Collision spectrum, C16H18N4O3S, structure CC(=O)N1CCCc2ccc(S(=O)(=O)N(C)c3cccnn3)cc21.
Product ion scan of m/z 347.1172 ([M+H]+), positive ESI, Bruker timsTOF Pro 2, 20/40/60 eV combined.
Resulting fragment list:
347.118 : 100 C16H19N4O3S+; 305.107 : 21 C14H17N4O2S+; 283.156 : 21; 241.145 : 48; 174.092 : 91 C11H12NO+; 146.060 : 51 C9H8NO+; 132.081 : 34 C9H10N+; 117.058 : 16 C8H7N+; 108.056 : 8 C5H6N3+; 105.070 : 10 C8H9+
